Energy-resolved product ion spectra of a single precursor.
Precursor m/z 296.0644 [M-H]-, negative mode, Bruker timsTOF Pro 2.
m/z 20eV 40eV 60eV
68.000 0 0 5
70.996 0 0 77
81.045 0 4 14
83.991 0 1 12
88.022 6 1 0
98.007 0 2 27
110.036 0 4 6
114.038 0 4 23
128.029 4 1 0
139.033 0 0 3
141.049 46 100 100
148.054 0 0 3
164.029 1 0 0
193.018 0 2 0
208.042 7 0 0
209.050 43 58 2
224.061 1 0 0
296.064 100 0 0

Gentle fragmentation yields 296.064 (C11H14N5OS2-) as the main ion, while stronger fragmentation makes 141.049 (C6H9N2S-) the main ion.
What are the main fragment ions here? 141.049 C6H9N2S-, 114.038 C5H8NS-, 98.007 C4H4NS-, 83.991 C3H2NS-
Proposed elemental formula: C11H15N5OS2
Canonical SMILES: CCc1nnc(NC(=O)N(C)Cc2scnc2C)s1
